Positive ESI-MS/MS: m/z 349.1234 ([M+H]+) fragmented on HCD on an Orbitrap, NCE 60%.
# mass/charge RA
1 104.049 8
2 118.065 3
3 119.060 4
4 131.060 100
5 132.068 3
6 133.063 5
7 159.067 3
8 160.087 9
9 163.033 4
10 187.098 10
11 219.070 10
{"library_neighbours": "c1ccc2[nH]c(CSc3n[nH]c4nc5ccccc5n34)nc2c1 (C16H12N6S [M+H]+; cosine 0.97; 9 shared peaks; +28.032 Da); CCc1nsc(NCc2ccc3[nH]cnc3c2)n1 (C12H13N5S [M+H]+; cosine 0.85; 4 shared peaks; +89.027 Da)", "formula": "C18H16N6S", "smiles": "CCn1c2ccccc2n2c(SCc3nc4ccccc4[nH]3)nnc12"}
